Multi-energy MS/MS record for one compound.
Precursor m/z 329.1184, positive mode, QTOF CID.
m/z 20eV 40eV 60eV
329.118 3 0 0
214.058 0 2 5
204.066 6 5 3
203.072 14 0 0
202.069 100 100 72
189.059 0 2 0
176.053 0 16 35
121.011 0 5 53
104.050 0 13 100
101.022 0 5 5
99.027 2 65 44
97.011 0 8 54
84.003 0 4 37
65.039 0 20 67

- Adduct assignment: [M+H]+
- Write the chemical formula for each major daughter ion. 202.069 C12H12NS+, 176.053 C10H10NS+
- Provide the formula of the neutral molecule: C15H16N6OS
- Compound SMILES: N(C(=O)Cn1cnnn1)C(C)c1sc(-c2ccccc2)nc1C
